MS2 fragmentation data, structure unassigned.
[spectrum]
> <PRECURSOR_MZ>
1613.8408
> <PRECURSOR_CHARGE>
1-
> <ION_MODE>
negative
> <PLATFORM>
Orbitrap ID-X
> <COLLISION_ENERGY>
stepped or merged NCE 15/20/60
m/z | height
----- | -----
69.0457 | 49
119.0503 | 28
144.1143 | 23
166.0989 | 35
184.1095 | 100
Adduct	[M+HCOO]-
Formula	C80H113ClN18O13
Groups	amide; phenol; alcohol; guanidine; benzene ring; pyridine; pyrrolidine
Name	Ganirelix
Smiles	CCNC(=NCCCCC(NC(=O)C(Cc1ccc(O)cc1)NC(=O)C(CO)NC(=O)C(Cc1cccnc1)NC(=O)C(Cc1ccc(Cl)cc1)NC(=O)C(Cc1ccc2ccccc2c1)NC(C)=O)C(=O)NC(CC(C)C)C(=O)NC(CCCCN=C(NCC)NCC)C(=O)N1CCCC1C(=O)NC(C)C(N)=O)NCC
